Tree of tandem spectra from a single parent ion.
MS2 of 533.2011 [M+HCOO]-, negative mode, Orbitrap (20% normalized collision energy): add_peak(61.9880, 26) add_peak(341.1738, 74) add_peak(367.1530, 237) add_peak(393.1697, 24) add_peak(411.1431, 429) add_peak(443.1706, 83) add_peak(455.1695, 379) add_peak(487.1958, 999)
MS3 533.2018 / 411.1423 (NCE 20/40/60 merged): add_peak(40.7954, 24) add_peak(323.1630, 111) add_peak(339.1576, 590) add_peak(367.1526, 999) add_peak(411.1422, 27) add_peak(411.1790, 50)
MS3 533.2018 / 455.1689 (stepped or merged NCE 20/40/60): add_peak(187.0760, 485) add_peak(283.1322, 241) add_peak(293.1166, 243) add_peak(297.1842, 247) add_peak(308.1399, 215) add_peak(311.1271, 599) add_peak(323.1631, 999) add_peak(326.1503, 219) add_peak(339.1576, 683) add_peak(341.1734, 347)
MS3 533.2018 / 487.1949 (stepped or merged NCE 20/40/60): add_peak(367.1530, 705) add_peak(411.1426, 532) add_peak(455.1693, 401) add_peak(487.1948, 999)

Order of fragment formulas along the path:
C27H33O11-, minus C4H10O4 gives C23H23O7-
C27H33O11-, minus C2H6O3 gives C25H27O8-
C27H33O11-, minus CH2O2 gives C26H31O9-
1. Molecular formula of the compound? C26H32O9
2. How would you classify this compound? Lipids and lipid-like molecules > Steroids and steroid derivatives > Steroid lactones
3. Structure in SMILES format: C=C1CC2C3(C)C(=C(O)C(=O)C2(C)C2(C(=O)OC)C(=O)C(C)OC(=O)C12C)C(C)(C)C(=O)CC3O
